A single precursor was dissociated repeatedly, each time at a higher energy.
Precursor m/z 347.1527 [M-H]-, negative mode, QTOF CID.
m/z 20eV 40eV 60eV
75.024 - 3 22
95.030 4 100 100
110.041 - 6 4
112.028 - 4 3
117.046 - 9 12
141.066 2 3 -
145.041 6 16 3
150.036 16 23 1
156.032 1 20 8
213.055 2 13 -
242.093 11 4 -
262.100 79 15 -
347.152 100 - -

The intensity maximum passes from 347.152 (C17H20FN4O3-) at low energy to 95.030 (C6H4F-) at high energy.
{"fragments": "262.100 C13H13FN3O2-, 242.093 C13H12N3O2-, 156.032 C9H4N2O-, 117.046 C7H5N2-, 95.030 C6H4F-, 75.024 C6H3-", "formula": "C17H21FN4O3", "smiles": "CCN(CC(=O)NC(C)C)C(=O)c1nn(-c2ccccc2F)cc1O"}
